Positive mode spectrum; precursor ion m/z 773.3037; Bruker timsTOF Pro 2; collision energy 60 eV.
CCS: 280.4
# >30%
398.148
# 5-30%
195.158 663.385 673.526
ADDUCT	[2M+Na]+
NEUTRAL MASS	375.1583
FORMULA	C22H21N3O3
PRECURSOR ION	C44H42N6NaO6+
FRAGMENTS	398.148 C22H21N3NaO3+
